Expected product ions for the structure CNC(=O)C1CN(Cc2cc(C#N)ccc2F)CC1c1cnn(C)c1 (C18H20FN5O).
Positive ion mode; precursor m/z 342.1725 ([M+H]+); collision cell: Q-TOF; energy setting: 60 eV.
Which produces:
abundant (30-100%): 134.040 [C8H5FN+]
less abundant (5-30%): 95.061 [C5H7N2+] 107.029 [C7H4F+] 121.076 [C7H9N2+]
low abundance (0-5%): 80.050 [C5H6N+] 94.065 [C6H8N+] 104.049 [C7H6N+] 105.045 [C6H5N2+] 107.060 [C6H7N2+] 108.025 119.060 [C7H7N2+] 123.079 135.057 [C7H7N2O+] 148.088
Collision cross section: 186.7
